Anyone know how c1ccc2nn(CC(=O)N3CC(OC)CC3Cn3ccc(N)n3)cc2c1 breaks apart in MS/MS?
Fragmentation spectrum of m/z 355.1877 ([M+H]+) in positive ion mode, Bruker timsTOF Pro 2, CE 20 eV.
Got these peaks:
159.0559;54 = C9H7N2O+, 197.1405;531 = C9H17N4O+, 237.1354;496 = C11H17N4O2+, 272.1401;180 = C15H18N3O2+, 355.1881;1000 = C18H23N6O2+
